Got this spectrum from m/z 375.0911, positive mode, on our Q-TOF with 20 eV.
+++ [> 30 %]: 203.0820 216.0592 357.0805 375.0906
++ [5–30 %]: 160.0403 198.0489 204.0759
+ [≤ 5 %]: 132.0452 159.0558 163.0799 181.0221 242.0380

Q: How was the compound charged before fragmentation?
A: [M+H]+
Q: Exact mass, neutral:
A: 374.0833
Q: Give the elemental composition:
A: C19H16ClFN2O3
Q: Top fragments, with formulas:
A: 357.0805 C19H15ClFN2O2+, 216.0592 C10H12ClFNO+, 203.0820 C11H11N2O2+
Q: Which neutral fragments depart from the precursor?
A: H2O (water) to 357.0805
Q: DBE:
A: 12
Q: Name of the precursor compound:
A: 2-(1,2-benzoxazol-3-yl)-1-[2-(3-chloro-4-fluorophenyl)morpholin-4-yl]ethan-1-one
Q: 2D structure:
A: O=C(Cc1noc2ccccc12)N1CCOC(c2ccc(F)c(Cl)c2)C1
